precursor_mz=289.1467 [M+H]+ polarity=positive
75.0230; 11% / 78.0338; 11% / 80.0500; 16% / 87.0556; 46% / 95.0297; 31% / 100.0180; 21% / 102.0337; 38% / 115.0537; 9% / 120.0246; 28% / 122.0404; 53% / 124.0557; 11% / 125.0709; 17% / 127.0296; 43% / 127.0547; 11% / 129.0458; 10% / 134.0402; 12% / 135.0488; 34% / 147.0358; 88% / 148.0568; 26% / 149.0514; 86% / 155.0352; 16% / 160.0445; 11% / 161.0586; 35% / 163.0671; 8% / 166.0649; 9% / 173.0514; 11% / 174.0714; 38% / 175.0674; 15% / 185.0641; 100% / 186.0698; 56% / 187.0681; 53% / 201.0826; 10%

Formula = C15H17FN4O
Rdbe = 9
Smiles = N#Cc1c(F)cccc1N1CCC(N2CCNC2=O)CC1
Instrument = Bruker timsTOF Pro 2
Collision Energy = 60 eV
Ccs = 160.3
